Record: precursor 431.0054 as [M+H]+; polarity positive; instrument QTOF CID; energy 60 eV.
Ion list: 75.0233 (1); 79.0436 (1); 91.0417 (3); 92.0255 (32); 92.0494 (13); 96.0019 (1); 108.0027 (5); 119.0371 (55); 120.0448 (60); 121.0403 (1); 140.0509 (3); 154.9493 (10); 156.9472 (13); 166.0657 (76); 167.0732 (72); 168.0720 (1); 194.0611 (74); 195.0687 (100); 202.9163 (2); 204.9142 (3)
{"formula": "C19H15BrN2O3S", "smiles": "Brc1ccccc1S(=O)(=O)Nc1ccccc1C(=O)Nc1ccccc1"}
